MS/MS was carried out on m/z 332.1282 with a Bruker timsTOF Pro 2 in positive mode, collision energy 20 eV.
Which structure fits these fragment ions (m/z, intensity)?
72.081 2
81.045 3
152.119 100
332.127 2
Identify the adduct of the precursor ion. [M+H]+
Top-ranked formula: C16H18ClN5O
Deduce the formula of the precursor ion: C16H19ClN5O+
Major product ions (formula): 152.119 C8H14N3+
Give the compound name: {[5-(2-chlorophenyl)-1,3,4-oxadiazol-2-yl]methyl}(propyl)[(1H-pyrazol-3-yl)methyl]amine
In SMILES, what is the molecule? CCCN(Cc1cc[nH]n1)Cc1nnc(-c2ccccc2Cl)o1
